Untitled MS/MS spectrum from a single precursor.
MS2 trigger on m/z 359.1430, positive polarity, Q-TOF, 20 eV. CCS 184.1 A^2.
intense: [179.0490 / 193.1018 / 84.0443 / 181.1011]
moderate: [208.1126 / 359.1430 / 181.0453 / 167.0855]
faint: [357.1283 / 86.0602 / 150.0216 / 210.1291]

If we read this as [M+H]+, the neutral should be 359.1430 - 1.0073 = 358.1357 Da.
Elemental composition C19H22N2O3S (+1.7 ppm, RDBE 10), picked from 92 formulas within 10 ppm.
Explaining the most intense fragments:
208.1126 C15H14N+, loss of C4H9NO3S
193.1018 C15H13+, loss of C4H10N2O3S
181.1011 C14H13+, loss of C5H10N2O3S
181.0453 C8H9N2OS+, loss of C11H14O2
167.0855 C13H11+, loss of C6H12N2O3S
86.0602 C4H8NO+, loss of C15H15NO2S
84.0443 C4H6NO+, loss of C15H17NO2S
Interpreted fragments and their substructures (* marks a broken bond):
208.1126 *N1CC=C(c2cccc3ccccc23)CC1
193.1018 *CC=C(CC*)c1cccc2ccccc12
86.0602 *N1CCOCC1
84.0443 *N1CCOCC1
Taken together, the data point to O=S(=O)(N1CC=C(c2cccc3ccccc23)CC1)N1CCOCC1 (C19H22N2O3S).
